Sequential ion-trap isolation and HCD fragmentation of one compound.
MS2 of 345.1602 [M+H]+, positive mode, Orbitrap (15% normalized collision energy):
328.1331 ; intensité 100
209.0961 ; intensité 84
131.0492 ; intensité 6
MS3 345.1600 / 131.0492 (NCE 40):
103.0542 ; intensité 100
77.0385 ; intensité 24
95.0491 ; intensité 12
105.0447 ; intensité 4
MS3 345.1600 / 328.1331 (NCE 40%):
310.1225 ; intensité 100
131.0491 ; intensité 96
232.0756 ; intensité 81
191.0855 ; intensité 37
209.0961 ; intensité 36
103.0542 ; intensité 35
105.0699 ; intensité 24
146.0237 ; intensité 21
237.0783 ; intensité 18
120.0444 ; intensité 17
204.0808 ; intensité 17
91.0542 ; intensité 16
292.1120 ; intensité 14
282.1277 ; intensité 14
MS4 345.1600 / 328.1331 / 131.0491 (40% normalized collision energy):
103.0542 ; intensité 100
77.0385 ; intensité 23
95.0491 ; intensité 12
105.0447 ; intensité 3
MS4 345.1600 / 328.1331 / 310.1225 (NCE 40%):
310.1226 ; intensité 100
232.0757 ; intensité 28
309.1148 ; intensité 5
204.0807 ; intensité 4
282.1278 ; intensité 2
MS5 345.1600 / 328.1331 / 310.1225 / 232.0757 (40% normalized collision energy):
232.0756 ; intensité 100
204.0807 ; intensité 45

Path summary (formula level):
C22H21N2O2+, minus C13H14N2O gives C9H7O+
C22H21N2O2+, minus H3N gives C22H18NO2+, minus C13H11NO gives C9H7O+
C22H21N2O2+, minus H3N gives C22H18NO2+, minus H2O gives C22H16NO+, minus C6H6 gives C16H10NO+
{"formula": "C22H20N2O2", "smiles": "NC(=O)c1ccccc1NC(=O)c1ccccc1CCc1ccccc1", "name": "N-(2-carbamoylphenyl)-2-phenethylbenzamide"}
